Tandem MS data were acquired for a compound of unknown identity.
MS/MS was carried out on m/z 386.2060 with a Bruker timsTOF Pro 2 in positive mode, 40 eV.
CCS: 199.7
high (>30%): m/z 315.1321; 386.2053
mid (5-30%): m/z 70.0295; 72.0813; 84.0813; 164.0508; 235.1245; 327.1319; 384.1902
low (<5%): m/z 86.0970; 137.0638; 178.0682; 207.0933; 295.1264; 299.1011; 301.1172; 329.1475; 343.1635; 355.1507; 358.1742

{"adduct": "[M+H]+", "formula": "C19H26F3N3O2", "smiles": "CCN1CCN(c2ccc(C(=O)N3CCOCC3CC(F)F)cc2F)CC1"}
